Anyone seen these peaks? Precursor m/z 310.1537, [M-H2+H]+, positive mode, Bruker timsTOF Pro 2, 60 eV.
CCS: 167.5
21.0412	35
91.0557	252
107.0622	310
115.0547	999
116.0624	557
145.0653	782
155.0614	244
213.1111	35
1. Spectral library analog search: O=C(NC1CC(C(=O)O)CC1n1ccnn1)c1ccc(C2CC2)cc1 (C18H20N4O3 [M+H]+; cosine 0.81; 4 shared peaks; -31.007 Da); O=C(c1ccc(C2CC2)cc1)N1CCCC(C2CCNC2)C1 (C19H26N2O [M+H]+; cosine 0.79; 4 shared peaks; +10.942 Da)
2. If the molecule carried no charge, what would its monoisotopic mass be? 311.1634
3. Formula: C18H21N3O2
4. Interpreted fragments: 145.0653 C10H9O+; 116.0624 C9H8+; 115.0547 C9H7+
5. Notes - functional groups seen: methoxy; tertiary amine; benzene ring; pyrrolidine; imidazole
6. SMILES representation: COC1CC(c2ncc[nH]2)N(CC2=Cc3ccccc3OC2)C1
